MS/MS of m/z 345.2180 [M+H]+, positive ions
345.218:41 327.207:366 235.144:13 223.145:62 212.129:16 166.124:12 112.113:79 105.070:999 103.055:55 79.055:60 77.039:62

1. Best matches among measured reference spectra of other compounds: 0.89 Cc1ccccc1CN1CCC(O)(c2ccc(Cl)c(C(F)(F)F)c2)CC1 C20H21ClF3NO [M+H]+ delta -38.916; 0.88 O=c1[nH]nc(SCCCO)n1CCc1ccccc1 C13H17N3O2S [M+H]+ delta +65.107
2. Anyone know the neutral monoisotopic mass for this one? 344.2100
3. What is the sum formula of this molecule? C20H28N2O3
4. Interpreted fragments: 327.207 C20H27N2O2+, 223.145 C12H19N2O2+, 112.113 C7H14N+, 105.070 C8H9+, 77.039 C6H5+
5. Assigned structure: c1cc(CN2CC(C(=O)N(CC(C)(C)O)C3CC3)CC2=O)ccc1C
6. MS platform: Bruker timsTOF Pro 2
7. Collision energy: stepped 20/40/60 eV
8. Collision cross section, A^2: 184.8
